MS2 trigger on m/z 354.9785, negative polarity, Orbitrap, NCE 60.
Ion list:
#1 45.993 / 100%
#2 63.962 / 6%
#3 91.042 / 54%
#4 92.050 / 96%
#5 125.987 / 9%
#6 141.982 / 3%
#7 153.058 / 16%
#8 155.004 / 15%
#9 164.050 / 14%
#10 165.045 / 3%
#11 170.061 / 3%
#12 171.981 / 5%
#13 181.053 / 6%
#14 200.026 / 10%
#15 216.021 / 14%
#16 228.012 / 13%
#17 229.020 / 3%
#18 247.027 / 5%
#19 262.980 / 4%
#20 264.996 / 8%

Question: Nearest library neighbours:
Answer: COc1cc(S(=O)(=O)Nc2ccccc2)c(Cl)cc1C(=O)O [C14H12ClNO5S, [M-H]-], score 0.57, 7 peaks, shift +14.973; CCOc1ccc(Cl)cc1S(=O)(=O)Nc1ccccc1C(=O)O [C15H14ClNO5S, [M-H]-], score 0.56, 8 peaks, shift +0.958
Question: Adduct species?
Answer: [M-H]-
Question: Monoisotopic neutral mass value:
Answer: 355.9870
Question: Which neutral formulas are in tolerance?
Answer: C10H9FO11S (+2.3 ppm), C15H6ClN4O3P (-2.3 ppm), C13H9ClN2O6S (-3.4 ppm), C11H8ClF3N2O4S (+3.5 ppm); 78 CHNOPSFCl formulas within 5 ppm
Question: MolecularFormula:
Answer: C13H9ClN2O6S
Question: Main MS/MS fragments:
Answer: 92.050 C6H6N-, 91.042 C6H5N-, 45.993 NO2-
Question: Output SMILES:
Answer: c1cc(Cl)c([N+](=O)[O-])cc1S(=O)(=O)Nc1ccccc1C(=O)O
